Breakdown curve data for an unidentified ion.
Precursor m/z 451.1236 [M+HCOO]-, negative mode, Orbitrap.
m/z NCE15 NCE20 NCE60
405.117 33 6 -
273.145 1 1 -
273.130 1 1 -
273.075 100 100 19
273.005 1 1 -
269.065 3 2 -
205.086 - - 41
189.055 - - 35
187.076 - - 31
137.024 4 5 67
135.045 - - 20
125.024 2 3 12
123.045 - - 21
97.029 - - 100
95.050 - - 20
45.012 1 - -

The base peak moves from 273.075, C15H13O5-, at the lowest energy to 97.029, C5H5O2-, at the highest.
Annotate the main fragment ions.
405.117 C20H21O9-; 273.075 C15H13O5-; 205.086 C12H13O3-; 189.055 C11H9O3-; 187.076 C12H11O2-; 137.024 C7H5O3-; 135.045 C8H7O2-; 125.024 C6H5O3-
Assigned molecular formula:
C20H22O9
Structure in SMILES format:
OCC1OC(Oc2cc(O)c3c(c2)OC(c2ccc(O)cc2)C(O)C3)C(O)C1O
Compound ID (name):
3,5-Dihydroxy-2-(4-hydroxyphenyl)-3,4-dihydro-2H-chromen-7-yl pentofuranoside
